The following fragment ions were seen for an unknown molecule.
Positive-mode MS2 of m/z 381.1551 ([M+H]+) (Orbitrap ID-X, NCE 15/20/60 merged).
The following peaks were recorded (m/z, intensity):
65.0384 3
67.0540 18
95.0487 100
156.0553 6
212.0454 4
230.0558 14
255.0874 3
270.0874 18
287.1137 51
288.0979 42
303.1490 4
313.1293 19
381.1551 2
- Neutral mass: 380.1485
- Looking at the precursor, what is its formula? C20H21N4O4+
- Fragmentation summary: 313.1293 C16H17N4O3+; 287.1137 C14H15N4O3+; 270.0874 C14H12N3O3+; 95.0487 C6H7O+; 67.0540 C5H7+
- m/z 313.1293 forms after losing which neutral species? C4H4O
- Proposed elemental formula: C20H20N4O4
- Calculate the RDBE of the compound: 13
- Give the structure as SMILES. COCCn1c(=O)c2cc(C(=O)NC(C)c3ccco3)nn2c2ccccc21
- Name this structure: N-[1-(FURAN-2-YL)ETHYL]-5-(2-METHOXYETHYL)-4-OXO-4H,5H-PYRAZOLO[1,5-A]QUINOXALINE-2-CARBOXAMIDE
